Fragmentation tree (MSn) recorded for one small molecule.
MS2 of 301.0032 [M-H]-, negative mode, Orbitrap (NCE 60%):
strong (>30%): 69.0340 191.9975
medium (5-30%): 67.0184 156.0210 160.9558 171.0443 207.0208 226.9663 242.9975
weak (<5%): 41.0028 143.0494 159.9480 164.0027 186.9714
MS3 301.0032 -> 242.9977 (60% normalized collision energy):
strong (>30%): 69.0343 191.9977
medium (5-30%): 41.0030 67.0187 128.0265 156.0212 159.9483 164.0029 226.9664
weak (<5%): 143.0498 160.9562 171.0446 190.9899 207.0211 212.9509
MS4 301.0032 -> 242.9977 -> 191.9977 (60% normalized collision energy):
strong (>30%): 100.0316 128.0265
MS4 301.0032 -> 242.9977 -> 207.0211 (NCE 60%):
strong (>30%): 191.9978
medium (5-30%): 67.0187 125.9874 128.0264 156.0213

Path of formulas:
C13H11Cl2O4- -(C2H2O2)-> C11H9Cl2O2- -(CH4Cl)-> C10H5ClO2-
C13H11Cl2O4- -(C2H2O2)-> C11H9Cl2O2- -(ClH)-> C11H8ClO2-
Molecular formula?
C13H12Cl2O4
Which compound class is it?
Benzenoids > Benzene and substituted derivatives > Phenoxyacetic acid derivatives
Annotation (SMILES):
C=C(CC)C(=O)c1ccc(OCC(=O)O)c(Cl)c1Cl
Putative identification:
Ethacrynic acid
